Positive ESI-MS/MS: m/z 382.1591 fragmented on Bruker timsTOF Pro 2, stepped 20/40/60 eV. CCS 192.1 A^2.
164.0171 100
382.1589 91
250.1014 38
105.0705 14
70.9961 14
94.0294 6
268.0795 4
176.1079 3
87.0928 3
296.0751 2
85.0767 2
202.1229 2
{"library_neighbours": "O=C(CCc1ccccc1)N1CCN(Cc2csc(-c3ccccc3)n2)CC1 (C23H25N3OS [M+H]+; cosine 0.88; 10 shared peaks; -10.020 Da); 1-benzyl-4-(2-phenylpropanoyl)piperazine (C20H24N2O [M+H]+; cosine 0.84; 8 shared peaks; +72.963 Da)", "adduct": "[M+H]+", "candidate_formulas": "C21H23N3O2S (+1.9 ppm), C14H24FN3O8 (-7.7 ppm), C15H28NO8P (-9.0 ppm); 92 CHNOPSFCl formulas within 10 ppm", "formula": "C21H23N3O2S", "precursor_ion": "C21H24N3O2S+", "fragments": "250.1014 C12H16N3OS+; 176.1079 C11H14NO+; 164.0171 C8H6NOS+; 105.0705 C8H9+; 94.0294 C5H4NO+", "smiles": "Cc1ccccc1CC(=O)N1CCN(Cc2csc(-c3ccoc3)n2)CC1"}
